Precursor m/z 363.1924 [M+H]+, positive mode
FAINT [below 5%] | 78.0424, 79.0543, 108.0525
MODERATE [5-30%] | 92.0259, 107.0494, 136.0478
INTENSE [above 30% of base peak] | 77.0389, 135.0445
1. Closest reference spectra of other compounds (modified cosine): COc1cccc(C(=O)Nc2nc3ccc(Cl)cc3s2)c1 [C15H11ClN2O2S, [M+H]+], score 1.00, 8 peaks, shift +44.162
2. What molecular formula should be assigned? C19H26N2O5
3. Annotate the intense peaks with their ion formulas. 135.0445 C8H7O2+; 107.0494 C7H7O+; 92.0259 C6H4O+; 79.0543 C6H7+; 77.0389 C6H5+
4. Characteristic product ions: 135.0445 = methylenedioxybenzyl or methoxybenzoyl; 77.0389 = phenyl
5. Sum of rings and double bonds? 8
6. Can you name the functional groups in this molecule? ester, amide, methoxy, benzene ring
7. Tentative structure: COc1ccc(C(=O)NCC(=O)OCC(=O)NC2CCCCC2C)cc1
8. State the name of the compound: [(2-methylcyclohexyl)carbamoyl]methyl 2-[(4-methoxyphenyl)formamido]acetate
9. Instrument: Bruker timsTOF Pro 2
10. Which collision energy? 60 eV
11. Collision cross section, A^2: 193.0
